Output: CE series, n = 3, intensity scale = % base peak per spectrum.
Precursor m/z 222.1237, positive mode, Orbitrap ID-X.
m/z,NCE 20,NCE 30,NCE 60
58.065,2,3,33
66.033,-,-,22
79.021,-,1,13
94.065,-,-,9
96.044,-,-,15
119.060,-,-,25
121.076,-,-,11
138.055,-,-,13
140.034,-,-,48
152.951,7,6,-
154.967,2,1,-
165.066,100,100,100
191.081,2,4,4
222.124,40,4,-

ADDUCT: [M+H]+
FORMULA: C11H15N3O2
SMILES: CN1CCN(c2cc(C(=O)O)ccn2)CC1
